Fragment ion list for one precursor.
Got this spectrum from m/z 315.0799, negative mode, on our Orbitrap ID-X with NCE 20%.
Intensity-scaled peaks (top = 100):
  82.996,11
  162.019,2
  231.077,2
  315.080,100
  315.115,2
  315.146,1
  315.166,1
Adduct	[M-H]-
Neutral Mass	316.0882
Precursor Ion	C16H15N2O3S-
Fragments	82.996 C4H3S-
Formula	C16H16N2O3S
Rdbe	10
Groups	amide, benzene ring, morpholine, thiophene
Smiles	O=C(Nc1ccc(C(=O)N2CCOCC2)cc1)c1cccs1
